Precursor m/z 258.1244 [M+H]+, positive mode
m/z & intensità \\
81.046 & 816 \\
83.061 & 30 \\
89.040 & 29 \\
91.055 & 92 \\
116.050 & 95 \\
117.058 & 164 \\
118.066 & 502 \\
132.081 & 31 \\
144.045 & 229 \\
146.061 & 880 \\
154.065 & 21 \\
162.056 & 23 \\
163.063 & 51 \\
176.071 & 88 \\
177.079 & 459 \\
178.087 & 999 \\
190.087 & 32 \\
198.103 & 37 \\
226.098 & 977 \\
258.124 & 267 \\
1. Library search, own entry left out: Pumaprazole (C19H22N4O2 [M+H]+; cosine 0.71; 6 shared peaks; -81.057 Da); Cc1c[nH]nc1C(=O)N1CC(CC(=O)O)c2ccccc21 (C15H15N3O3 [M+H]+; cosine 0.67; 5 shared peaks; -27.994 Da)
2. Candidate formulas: C9H18F3N3S (-0.9 ppm), C6H17ClFN7O (+1.6 ppm), C14H15N3O2 (+2.7 ppm); 16 CHNOPSFCl formulas within 10 ppm
3. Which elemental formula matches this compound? C14H15N3O2
4. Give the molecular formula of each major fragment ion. 226.098 C13H12N3O+; 178.087 C10H12NO2+; 146.061 C9H8NO+
5. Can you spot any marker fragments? 91.055 = benzyl/tropylium
6. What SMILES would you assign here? COC(=O)c1ccc2c(c1)CCN2Cc1cc[nH]n1
7. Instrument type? Bruker timsTOF Pro 2
8. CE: 20/40/60 eV combined
